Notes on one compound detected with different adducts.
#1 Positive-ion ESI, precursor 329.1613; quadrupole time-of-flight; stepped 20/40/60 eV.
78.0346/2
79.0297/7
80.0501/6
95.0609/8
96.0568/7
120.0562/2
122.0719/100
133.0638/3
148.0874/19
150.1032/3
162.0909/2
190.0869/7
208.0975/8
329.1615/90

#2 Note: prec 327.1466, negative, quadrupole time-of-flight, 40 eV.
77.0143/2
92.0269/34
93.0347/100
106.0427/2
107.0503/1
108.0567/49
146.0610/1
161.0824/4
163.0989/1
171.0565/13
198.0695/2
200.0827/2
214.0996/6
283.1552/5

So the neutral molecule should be 328.1540 from 329.1613 as [M+H]+, 328.1539 from 327.1466 as [M-H]-.
Question: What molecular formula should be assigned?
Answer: C17H20N4O3
Question: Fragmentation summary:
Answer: from the [M-H]- precursor, 283.1552 C16H19N4O-; 161.0824 C8H9N4-; 108.0567 C5H6N3-; 93.0347 C6H5O-; 92.0269 C4H2N3-
Question: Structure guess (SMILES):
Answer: O=C(O)c1cccc(OCCN2CCN(c3ncccn3)CC2)c1
